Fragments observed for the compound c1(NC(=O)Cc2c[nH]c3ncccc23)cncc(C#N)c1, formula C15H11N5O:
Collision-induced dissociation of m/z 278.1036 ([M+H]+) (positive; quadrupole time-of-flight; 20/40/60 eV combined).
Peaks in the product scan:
above 30% of base peak	278.1040 [C15H12N5O+],131.0611 [C8H7N2+]
5-30%	146.0353 [C7H4N3O+],133.0755 [C8H9N2+],120.0563 [C6H6N3+],104.0502
below 5%	159.0558 [C9H7N2O+],78.0340 [C5H4N+],77.0387
Collision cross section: 177.0
